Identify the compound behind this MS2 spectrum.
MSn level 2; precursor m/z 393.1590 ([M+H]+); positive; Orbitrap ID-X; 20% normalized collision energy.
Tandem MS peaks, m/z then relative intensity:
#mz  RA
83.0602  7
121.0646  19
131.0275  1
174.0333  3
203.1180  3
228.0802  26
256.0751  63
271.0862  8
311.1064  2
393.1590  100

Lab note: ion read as [M+H]+, so M = 393.1590 - 1.0073 = 392.1517 Da.
Accurate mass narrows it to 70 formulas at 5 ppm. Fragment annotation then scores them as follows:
C21H21ClN6 +0.3 ppm, 99%
C18H24N4O4S -0.3 ppm, 100%
C13H25ClN8O2S +1.9 ppm, 100%
C26H20N2O2 -1.9 ppm, 99%
C12H25N8O3PS +2.4 ppm, 100%
Coverage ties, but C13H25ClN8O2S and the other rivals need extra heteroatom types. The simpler C18H24N4O4S is right (-0.3 ppm; RDBE 9).
Consistent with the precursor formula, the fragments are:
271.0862 C10H15N4O3S+, loss of C8H10O
256.0751 C10H14N3O3S+, loss of C8H11NO
228.0802 C9H14N3O2S+, loss of C9H11NO2
121.0646 C8H9O+, loss of C10H16N4O3S
83.0602 C4H7N2+, loss of C14H18N2O4S
Compound: N-[(3-METHOXYPHENYL)METHYL]-1-[(1-METHYL-1H-IMIDAZOL-4-YL)SULFONYL]PIPERIDINE-4-CARBOXAMIDE. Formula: C18H24N4O4S. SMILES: COc1cccc(CNC(=O)C2CCN(S(=O)(=O)c3cn(C)cn3)CC2)c1.
